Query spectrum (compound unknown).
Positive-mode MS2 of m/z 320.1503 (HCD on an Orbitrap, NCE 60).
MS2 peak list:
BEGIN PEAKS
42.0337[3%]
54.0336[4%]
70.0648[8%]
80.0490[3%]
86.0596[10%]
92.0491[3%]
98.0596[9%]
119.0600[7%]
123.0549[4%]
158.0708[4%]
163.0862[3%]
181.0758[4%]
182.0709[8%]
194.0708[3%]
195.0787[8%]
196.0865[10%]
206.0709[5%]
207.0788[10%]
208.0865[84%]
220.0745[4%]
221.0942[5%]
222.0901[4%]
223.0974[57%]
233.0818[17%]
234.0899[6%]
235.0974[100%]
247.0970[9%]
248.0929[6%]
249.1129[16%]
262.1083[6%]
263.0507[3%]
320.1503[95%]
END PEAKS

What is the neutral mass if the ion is [M+H]+? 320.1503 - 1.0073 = 319.1430 Da.
Only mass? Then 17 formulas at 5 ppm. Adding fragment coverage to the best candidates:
C10H18F5N5O -0.4 ppm, 89%
C18H17N5O -0.9 ppm, 99%
C10H21N7O3S +1.1 ppm, 98%
C8H23FN5O5P +2.9 ppm, 81%
Top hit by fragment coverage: C18H17N5O [-0.9 ppm, RDBE 13]
The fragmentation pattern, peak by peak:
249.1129 C15H13N4+, loss of C3H5NO
235.0974 C14H11N4+, loss of C4H7NO
233.0818 C14H9N4+, loss of morpholine (C4H9NO)
223.0974 C13H11N4+, loss of C5H7NO
208.0865 C13H10N3+, loss of C5H8N2O
Taken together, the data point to Cc1cc(N=CN2CCOCC2)n2c(nc3ccccc32)c1C#N (C18H17N5O).
